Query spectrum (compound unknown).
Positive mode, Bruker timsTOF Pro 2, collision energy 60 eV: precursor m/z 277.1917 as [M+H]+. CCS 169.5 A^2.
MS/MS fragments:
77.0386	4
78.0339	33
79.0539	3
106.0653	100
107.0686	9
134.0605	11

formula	C16H24N2O2
smiles	c1cccnc1CCC(=O)NCC1CCOC1C(C)C
name	N-{[(2R,3R)-2-(propan-2-yl)oxolan-3-yl]methyl}-3-(pyridin-2-yl)propanamide
